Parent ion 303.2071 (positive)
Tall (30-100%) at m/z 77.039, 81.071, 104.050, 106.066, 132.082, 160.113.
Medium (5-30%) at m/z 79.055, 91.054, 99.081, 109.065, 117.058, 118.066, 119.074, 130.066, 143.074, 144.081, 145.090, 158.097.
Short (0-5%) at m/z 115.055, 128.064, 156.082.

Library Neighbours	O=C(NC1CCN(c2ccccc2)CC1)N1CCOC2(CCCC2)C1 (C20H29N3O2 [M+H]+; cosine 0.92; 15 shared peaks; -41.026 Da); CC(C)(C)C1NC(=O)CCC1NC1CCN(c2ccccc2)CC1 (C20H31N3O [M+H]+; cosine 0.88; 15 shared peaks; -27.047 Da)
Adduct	[M+H]+
Neutral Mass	302.1994
Formula	C18H26N2O2
Fragments	132.082 C9H10N+, 106.066 C7H8N+, 104.050 C7H6N+, 81.071 C6H9+, 77.039 C6H5+
Diagnostic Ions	77.039 = phenyl
Groups	amide, alcohol, aniline nitrogen, benzene ring, piperidine
Smiles	C1(NC(=O)C2(O)CCCCC2)CCN(c2ccccc2)CC1
Name	1-hydroxy-N-(1-phenylpiperidin-4-yl)cyclohexane-1-carboxamide
Instrument	Bruker timsTOF Pro 2
Collision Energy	60 eV
Ccs	175.2
